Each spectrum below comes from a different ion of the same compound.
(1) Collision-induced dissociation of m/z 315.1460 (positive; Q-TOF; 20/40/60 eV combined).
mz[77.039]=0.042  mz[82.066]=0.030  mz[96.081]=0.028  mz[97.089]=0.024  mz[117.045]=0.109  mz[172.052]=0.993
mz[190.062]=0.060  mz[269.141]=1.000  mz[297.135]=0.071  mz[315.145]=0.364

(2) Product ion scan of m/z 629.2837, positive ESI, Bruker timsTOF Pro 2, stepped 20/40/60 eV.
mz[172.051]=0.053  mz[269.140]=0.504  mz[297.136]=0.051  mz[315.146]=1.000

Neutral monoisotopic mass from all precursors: 314.1387 from 315.1460 as [M+H]+; 314.1382 from 629.2837 as [2M+H]+.
Question: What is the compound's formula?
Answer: C16H18N4O3
Question: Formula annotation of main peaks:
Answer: from the [2M+H]+ precursor, 315.146 C16H19N4O3+; 297.136 C16H17N4O2+; 269.140 C15H17N4O+; 172.051 C9H6N3O+
Question: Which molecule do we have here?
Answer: 3-methyl-1-(1-phenyl-1H-1,2,4-triazole-3-carbonyl)piperidine-3-carboxylic acid
Question: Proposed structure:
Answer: C1(C)(C(=O)O)CCCN(C(=O)c2ncn(-c3ccccc3)n2)C1
